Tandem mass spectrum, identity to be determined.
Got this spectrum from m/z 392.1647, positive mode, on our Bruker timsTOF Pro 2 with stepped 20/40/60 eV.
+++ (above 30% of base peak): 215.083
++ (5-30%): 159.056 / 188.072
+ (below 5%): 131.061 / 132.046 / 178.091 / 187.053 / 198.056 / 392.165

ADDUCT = [M+H]+
FORMULA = C19H25N3O4S
GROUPS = tertiary amine; benzene ring; piperidine; pyrazole
SMILES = CCS(=O)(=O)C1CCN(Cc2c[nH]nc2-c2ccc3c(c2)OCCO3)CC1
